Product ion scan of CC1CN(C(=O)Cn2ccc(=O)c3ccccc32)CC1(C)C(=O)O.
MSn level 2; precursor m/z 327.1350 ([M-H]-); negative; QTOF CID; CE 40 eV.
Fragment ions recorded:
102.034 10
128.051 11
130.066 3
142.087 39
144.045 15
157.053 16
158.061 100
184.040 14
Ion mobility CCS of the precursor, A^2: 189.6
